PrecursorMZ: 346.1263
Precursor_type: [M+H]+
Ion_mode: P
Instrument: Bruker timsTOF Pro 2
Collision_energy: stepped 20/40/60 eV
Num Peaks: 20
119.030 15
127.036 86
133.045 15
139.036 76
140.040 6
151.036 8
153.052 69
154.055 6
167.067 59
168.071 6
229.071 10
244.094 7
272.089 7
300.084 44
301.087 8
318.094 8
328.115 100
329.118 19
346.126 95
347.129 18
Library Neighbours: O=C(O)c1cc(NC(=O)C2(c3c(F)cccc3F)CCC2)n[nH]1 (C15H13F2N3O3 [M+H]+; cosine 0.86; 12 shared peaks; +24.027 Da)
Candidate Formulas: C14H21ClFN5S (0.0 ppm), C11H22ClF2N5OS (-3.3 ppm), C19H17F2NO3 (+4.0 ppm); 69 CHNOPSFCl formulas within 10 ppm
Formula: C19H17F2NO3
Fragments: 328.115 C19H16F2NO2+, 300.084 C17H12F2NO2+, 167.067 C10H9F2+, 153.052 C9H7F2+, 139.036 C8H5F2+, 133.045 C9H6F+, 127.036 C7H5F2+, 119.030 C8H4F+
Smiles: Cc1ccc(C(=O)O)cc1NC(=O)C1(c2ccc(F)cc2F)CCC1
